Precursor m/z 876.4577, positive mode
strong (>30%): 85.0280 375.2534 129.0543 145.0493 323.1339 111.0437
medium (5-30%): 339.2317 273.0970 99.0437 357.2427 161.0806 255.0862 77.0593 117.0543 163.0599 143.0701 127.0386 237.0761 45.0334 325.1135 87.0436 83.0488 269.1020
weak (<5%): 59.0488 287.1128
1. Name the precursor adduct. [M+NH4]+
2. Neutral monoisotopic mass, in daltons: 858.4249
3. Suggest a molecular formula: C42H66O18
4. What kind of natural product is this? Terpenoids; Steroids; Cardenolides
5. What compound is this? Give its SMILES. C1(C2=CC(=O)OC2)CCC2(O)C3CCC4CC(OC5OC(C)C(OC6OC(COC7OC(CO)C(O)C(O)C7O)C(O)C(O)C6O)C(OC)C5O)CCC4(C)C3CCC12C
6. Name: Thevetin B
7. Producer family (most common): Apocynaceae
8. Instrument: Orbitrap ID-X
9. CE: NCE 20%
